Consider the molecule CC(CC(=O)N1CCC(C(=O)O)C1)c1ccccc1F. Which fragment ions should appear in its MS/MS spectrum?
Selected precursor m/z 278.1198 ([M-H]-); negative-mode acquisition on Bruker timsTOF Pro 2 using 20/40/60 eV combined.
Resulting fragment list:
114.0555 (100), 116.0499 (3), 142.0658 (3), 144.0452 (39), 158.0612 (10), 160.0767 (54), 198.0920 (6), 214.1236 (19), 278.1197 (82)
